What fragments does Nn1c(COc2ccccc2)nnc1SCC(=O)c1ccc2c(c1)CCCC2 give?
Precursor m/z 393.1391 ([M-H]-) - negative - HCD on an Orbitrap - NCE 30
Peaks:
| m/e | Height | Ion |
| --- | --- | --- |
| 57.975 | 1.000 |  |
| 93.033 | 0.653 | C6H5O- |
| 220.040 | 0.457 |  |
| 281.084 | 0.143 |  |
| 95.990 | 0.132 |  |
| 83.990 | 0.120 |  |
| 111.996 | 0.104 | C3H2N3S- |
| 206.037 | 0.103 |  |
| 176.016 | 0.092 |  |
| 204.021 | 0.080 |  |
| 127.007 | 0.074 |  |
| 218.037 | 0.074 |  |
| 113.004 | 0.059 |  |
| 242.074 | 0.048 |  |
| 375.126 | 0.035 | C21H19N4OS- |
| 114.000 | 0.023 | C2H2N4S- |
| 205.030 | 0.021 |  |
